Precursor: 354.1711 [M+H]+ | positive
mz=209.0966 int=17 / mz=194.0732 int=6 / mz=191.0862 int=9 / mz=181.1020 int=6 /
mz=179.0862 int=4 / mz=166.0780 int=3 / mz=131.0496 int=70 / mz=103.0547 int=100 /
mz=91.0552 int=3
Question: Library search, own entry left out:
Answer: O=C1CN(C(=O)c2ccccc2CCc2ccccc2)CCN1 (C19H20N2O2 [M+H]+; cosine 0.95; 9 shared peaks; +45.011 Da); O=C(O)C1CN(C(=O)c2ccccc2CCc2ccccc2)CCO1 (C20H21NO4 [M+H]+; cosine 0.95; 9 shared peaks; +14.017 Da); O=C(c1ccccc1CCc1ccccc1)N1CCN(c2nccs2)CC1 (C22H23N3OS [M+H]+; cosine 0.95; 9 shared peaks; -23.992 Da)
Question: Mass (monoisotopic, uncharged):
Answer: 353.1627
Question: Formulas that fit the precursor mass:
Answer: C14H20F5N5 (-0.2 ppm), C14H29ClN3O3P (+0.9 ppm), C21H23NO4 (+3.2 ppm), C8H23ClF3N9O (-7.9 ppm), C12H22F3N7S (+8.1 ppm); 50 CHNOPSFCl formulas within 10 ppm
Question: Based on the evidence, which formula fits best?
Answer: C21H23NO4
Question: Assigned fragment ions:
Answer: 209.0966 C15H13O+, 191.0862 C15H11+, 181.1020 C14H13+, 131.0496 C9H7O+, 103.0547 C8H7+
Question: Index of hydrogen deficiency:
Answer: 11
Question: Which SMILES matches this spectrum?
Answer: O=C(O)CC1CN(C(=O)c2ccccc2CCc2ccccc2)CCO1
Question: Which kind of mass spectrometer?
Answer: Bruker timsTOF Pro 2
Question: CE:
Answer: 40 eV
Question: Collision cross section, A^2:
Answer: 178.6
